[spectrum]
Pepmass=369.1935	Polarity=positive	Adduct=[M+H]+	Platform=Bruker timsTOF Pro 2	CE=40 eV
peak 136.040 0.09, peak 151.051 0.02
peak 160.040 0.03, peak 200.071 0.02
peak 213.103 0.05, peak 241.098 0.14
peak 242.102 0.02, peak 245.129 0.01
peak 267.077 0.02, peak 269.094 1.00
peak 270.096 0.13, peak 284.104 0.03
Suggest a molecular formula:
C20H24N4O3
Putative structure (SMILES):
Cc1ccc(NC(=O)c2cc(C(N)=O)cn2C)cc1C(=O)N1CCCCC1
